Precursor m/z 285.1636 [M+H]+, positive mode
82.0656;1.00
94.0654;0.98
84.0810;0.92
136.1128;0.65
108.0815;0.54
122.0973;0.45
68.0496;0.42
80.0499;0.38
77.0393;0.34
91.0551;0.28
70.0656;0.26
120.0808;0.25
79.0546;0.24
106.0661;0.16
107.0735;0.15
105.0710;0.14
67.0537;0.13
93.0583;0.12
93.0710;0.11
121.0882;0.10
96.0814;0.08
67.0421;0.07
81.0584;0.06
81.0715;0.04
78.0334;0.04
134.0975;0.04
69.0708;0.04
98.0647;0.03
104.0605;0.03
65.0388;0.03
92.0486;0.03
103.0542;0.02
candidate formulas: C14H21F5 (-0.1 ppm), C14H24N2O2S (+1.7 ppm), C11H25FN2O3S (-2.4 ppm), C15H25O3P (+7.7 ppm); 19 CHNOPSFCl formulas within 10 ppm
formula: C14H24N2O2S
precursor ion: C14H25N2O2S+
fragments: 136.1128 C9H14N+; 122.0973 C8H12N+; 108.0815 C7H10N+; 94.0654 C6H8N+; 84.0810 C5H10N+; 82.0656 C5H8N+; 80.0499 C5H6N+; 68.0496 C4H6N+
diagnostic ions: 84.0810 = tetrahydropyridinium (piperidine type)
smiles: CC#CCN1CCCC(S(=O)(=O)NC2CCCC2)C1
name: 1-(but-2-yn-1-yl)-N-cyclopentylpiperidine-3-sulfonamide
instrument: Bruker timsTOF Pro 2
collision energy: 60 eV
ccs: 173.1
